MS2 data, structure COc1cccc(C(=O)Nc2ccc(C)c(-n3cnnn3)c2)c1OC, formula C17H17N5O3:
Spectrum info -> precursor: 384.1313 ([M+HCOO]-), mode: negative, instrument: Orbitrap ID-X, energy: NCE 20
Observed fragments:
{"moz": [338.1259,295.0959,172.0511,310.1193], "rel_int": [1.000,0.221,0.140,0.073], "annotation": ["C17H16N5O3-","","",""]}
